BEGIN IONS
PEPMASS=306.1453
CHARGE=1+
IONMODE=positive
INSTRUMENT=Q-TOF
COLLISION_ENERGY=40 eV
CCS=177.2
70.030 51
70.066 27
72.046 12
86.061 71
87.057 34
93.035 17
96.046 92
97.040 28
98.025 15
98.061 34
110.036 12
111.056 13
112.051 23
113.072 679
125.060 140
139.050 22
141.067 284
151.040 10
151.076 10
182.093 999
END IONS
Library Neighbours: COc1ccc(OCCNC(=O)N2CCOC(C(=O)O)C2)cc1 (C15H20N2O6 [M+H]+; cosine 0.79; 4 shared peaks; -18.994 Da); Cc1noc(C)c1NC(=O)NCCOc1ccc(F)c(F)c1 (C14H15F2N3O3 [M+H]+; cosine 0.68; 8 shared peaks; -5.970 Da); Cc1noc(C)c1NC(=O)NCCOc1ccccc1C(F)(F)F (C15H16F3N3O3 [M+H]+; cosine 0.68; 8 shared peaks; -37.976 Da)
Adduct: [M+H]+
Formula: C15H19N3O4
Fragments: 182.093 C8H12N3O2+; 141.067 C6H9N2O2+; 113.072 C5H9N2O+
Name: 3-(3,5-dimethyl-1,2-oxazol-4-yl)-1-[2-(3-methoxyphenoxy)ethyl]urea
Smiles: COc1cccc(OCCNC(=O)Nc2c(C)noc2C)c1
